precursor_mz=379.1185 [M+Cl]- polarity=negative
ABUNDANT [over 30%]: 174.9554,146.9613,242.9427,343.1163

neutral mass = 344.1485
formula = C17H20N4O4
smiles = C1CC(=O)N(CC(=O)NCC(c2ccco2)n2nc(C)cc2C)C1=O
instrument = Orbitrap ID-X
collision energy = NCE 15/20/60 merged
